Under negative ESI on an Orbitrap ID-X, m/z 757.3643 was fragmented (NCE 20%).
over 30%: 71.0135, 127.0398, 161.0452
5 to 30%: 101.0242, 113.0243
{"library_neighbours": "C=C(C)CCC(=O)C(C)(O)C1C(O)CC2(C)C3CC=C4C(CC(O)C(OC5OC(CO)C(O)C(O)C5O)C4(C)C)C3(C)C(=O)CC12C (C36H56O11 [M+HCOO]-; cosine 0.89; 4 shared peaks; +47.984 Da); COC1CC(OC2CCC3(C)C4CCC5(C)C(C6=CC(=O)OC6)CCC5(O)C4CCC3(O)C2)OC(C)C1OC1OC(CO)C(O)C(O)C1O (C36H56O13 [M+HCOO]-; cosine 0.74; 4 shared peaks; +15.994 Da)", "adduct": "[M+HCOO]-", "formula": "C36H56O14", "fragments": "161.0452 C6H9O5-; 127.0398 C6H7O3-; 71.0135 C3H3O2-", "diagnostic_ions": "113.0243 = hexuronic-acid or hexose ring fragment", "class": "Lipids and lipid-like molecules > Steroids and steroid derivatives > Steroid lactones", "name": "Acobioside a", "smiles": "COC1C(O)C(OC2CC(O)C3(C)C(CCC4C3CCC3(C)C(C5=CC(=O)OC5)CCC43O)C2)OC(C)C1OC1OC(CO)C(O)C(O)C1O", "reported_from": "Acokanthera oblongifolia"}
